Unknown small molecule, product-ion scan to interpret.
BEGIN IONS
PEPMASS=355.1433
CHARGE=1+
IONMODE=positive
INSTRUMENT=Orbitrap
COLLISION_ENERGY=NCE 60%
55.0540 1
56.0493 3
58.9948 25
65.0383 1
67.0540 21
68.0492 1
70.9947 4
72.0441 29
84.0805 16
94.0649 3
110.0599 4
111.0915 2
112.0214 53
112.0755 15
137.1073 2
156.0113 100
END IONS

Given [M+H]+, one obtains M = 355.1433 - 1.0073 = 354.1360 Da.
Of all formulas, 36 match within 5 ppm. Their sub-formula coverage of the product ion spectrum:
C15H22N4O4S -0.4 ppm, 100%
C13H16F2N8O2 -1.1 ppm, 71%
C10H23ClN8O2S +2.0 ppm, 100%
C12H23FN4O5S -3.7 ppm, 100%
C18H21F3N2S -4.9 ppm, 83%
Candidate C15H22N4O4S preferred (-0.4 ppm, RDBE 7); candidates such as C10H23ClN8O2S achieve the same coverage only with more heteroatom kinds.
Working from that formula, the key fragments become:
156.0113 C6H6NO2S+, loss of C9H17N3O2
112.0755 C6H10NO+, loss of C9H13N3O3S
112.0214 C5H6NS+, loss of C10H17N3O4
110.0599 C6H8NO+, loss of C9H15N3O3S
94.0649 C6H8N+, loss of C9H15N3O4S
84.0805 C5H10N+, loss of C10H13N3O4S; tetrahydropyridinium (piperidine type)
72.0441 C3H6NO+, loss of C12H17N3O3S
67.0540 C5H7+, loss of C10H16N4O4S
56.0493 C3H6N+, loss of C12H17N3O4S
Answer: C15H22N4O4S, CC(NC(=O)C1CCN(C(=O)N(C)C)CC1)c1ncc(C(=O)O)s1
